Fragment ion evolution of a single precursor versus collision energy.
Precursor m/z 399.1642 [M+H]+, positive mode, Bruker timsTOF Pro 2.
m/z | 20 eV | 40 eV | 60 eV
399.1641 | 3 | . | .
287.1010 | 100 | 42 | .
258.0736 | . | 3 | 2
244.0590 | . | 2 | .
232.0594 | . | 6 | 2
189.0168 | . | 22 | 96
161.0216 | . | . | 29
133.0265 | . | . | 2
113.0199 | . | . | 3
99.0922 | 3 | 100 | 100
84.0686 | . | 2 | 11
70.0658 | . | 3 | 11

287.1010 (C13H14F3N2O2+) rules the low-energy spectrum, and 99.0922 (C5H11N2+) rules the high-energy one.
1. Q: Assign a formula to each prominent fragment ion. 287.1010 C13H14F3N2O2+; 189.0168 C8H4F3O2+; 161.0216 C7H4F3O+; 99.0922 C5H11N2+; 84.0686 C4H8N2+; 70.0658 C4H8N+
2. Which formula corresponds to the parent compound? C18H21F3N4O3
3. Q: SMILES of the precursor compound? CC(C)c1noc(CN2CCN(C(=O)c3ccc(C(F)(F)F)cc3O)CC2)n1
